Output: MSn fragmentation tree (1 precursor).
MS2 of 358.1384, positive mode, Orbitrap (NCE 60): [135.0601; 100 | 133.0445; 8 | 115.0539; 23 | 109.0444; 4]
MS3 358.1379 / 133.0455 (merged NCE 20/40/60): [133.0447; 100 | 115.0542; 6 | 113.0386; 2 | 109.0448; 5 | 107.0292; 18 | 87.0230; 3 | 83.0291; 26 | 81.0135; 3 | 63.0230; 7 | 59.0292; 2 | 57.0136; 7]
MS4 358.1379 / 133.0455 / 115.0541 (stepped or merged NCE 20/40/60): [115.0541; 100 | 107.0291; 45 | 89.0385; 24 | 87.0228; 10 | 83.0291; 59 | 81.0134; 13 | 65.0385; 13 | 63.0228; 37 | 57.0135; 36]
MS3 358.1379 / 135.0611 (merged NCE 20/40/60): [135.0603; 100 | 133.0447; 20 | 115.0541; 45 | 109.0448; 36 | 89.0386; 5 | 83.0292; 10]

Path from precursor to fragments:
C19H21FN3OS+, minus C10H15N3OS gives C9H6F+
C19H21FN3OS+, minus C10H13N3OS gives C9H8F+
1. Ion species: [M+H]+
2. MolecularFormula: C19H20FN3OS
3. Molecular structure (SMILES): O=C(N1CC2CN(c3nccs3)CC2C1)C1(c2ccc(F)cc2)CC1
4. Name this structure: 2-{5-[1-(4-fluorophenyl)cyclopropanecarbonyl]-octahydropyrrolo[3,4-c]pyrrol-2-yl}-1,3-thiazole
